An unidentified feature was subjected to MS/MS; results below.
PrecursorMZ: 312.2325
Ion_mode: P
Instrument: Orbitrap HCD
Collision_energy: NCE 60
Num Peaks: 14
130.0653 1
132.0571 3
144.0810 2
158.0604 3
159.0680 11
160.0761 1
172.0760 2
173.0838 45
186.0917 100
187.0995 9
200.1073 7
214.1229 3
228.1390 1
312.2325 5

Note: [M+H]+ assumed; M = 312.2325 - 1.0073 = 311.2252 Da.
There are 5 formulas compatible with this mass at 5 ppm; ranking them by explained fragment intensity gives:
C21H29NO +1.0 ppm, 100%
C13H31ClFN5 +0.1 ppm, 62%
C11H27F2N7O +2.3 ppm, 58%
C18H30FNO2 -2.7 ppm, 0%
C11H30FN7S -4.9 ppm, 0%
C21H29NO accounts for the largest share of fragment intensity and is selected (+1.0 ppm, RDBE 8).
Fragment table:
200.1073 C13H14NO+, loss of C8H16
187.0995 C12H13NO+, loss of C9H17
186.0917 C12H12NO+, loss of C9H18
173.0838 C11H11NO+, loss of C10H19
159.0680 C10H9NO+, loss of C11H21
What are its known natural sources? Tetradium ruticarpum
Annotated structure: (Z)-1-Methyl-2-(undec-6-enyl)quinolin-4(1H)-one (C21H29NO), CCCCC=CCCCCCc1cc(=O)c2ccccc2n1C
